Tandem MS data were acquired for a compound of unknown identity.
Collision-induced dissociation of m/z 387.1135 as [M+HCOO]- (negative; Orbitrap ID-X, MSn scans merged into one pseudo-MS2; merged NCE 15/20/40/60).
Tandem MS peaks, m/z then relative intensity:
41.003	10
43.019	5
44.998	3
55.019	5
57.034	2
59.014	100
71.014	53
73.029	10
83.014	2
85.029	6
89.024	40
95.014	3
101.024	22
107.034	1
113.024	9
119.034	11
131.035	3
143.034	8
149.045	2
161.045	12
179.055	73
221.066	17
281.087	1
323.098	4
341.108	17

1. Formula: C12H22O11
2. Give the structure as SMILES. OCC1OC(OCC2OC(O)(CO)C(O)C2O)C(O)C(O)C1O
